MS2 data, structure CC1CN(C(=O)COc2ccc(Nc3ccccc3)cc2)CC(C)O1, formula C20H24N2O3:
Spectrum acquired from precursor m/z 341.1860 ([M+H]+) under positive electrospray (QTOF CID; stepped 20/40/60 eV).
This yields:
m/z 98.097 -> 4 (C6H12N+) / 116.107 -> 14 (C6H14NO+) / 128.062 -> 5 / 129.070 -> 10 / 156.081 -> 7 (C11H10N+) / 158.118 -> 5 (C8H16NO2+) / 168.081 -> 2 (C12H10N+) / 184.076 -> 69 (C12H10NO+) / 185.084 -> 100 (C12H11NO+) / 198.092 -> 12 (C13H12NO+) / 341.186 -> 7 (C20H25N2O3+)
